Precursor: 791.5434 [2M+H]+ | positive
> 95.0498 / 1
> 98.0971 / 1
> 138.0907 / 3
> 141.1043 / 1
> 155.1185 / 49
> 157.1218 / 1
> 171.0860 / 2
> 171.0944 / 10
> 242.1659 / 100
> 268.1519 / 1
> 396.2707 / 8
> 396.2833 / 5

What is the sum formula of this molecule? C23H33N5O
Label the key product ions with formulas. 242.1659 C15H20N3+; 155.1185 C8H15N2O+; 138.0907 C8H12NO+
Q: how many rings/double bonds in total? 10
Tentative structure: CC1(C)Cc2c(cnn2-c2ccccc2)CN(C(=O)NCCC2CCC(N)C2)C1
Instrument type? Bruker timsTOF Pro 2
Collision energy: 60 eV
Collision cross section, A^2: 283.8
